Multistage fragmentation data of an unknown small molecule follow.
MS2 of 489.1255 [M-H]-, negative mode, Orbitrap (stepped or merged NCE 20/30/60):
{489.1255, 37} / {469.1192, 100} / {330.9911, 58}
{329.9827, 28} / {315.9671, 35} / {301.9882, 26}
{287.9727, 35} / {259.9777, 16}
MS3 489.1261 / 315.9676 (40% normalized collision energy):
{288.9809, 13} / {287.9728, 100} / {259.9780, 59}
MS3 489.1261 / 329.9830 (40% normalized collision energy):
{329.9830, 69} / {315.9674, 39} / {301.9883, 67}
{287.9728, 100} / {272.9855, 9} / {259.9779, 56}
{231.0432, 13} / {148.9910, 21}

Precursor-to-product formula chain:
C24H24Cl2FN4O2-, minus C10H20FN gives C14H4Cl2N3O2-
C24H24Cl2FN4O2-, minus C9H18FN gives C15H6Cl2N3O2-
{"formula": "C24H25Cl2FN4O2", "smiles": "COc1cc2c(Nc3ccc(Cl)c(Cl)c3F)ncnc2cc1OCC1CC2CN(C)CC2C1", "name": "Tesevatinib"}
